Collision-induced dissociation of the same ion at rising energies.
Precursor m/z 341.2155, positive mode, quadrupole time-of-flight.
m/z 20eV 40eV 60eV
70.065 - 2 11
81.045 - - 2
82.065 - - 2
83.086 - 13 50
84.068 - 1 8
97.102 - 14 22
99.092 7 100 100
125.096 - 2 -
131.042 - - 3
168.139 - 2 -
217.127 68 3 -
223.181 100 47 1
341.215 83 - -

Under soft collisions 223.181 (C13H23N2O+) leads; under hard collisions 99.092 (C5H11N2+) leads.
{"adduct": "[M+H]+", "fragments": "223.181 C13H23N2O+, 217.127 C9H15F2N4+, 99.092 C5H11N2+, 97.102 C7H13+, 83.086 C6H11+, 70.065 C4H8N+", "formula": "C17H26F2N4O", "smiles": "C(c1nccn1C(F)F)N1CCN(C(=O)CC2(C)CCCC2)CC1"}
